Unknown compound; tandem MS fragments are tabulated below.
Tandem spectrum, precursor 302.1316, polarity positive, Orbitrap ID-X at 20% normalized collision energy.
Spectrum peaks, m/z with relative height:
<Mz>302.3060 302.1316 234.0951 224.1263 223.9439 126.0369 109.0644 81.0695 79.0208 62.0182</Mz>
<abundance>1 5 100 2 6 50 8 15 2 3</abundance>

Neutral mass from [M+H]+: 302.1316 - 1.0073 = 301.1243 Da.
15 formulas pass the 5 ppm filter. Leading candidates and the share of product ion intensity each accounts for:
C16H19N3OS -1.9 ppm, 96%
C10H18F3N3O4 -2.0 ppm, 63%
C11H19F4N3S +2.5 ppm, 37%
C8H21ClFN7S -2.8 ppm, 63%
Chosen: C16H19N3OS. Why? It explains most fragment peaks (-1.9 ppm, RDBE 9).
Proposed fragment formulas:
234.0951 C13H16NOS+, loss of C3H4N2
126.0369 C6H8NS+, loss of C10H12N2O
109.0644 C7H9O+, loss of C9H11N3S
81.0695 C6H9+, loss of C10H11N3OS
Portions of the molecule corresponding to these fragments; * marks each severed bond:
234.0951 *C(CNC(=O)C1CC=CCC1)c1ccsc1
126.0369 *NCC(*)c1ccsc1
109.0644 *C(=O)C1CC=CCC1
81.0695 *C1CC=CCC1
ID: O=C(NCC(c1ccsc1)n1cccn1)C1CC=CCC1  FORMULA: C16H19N3OS
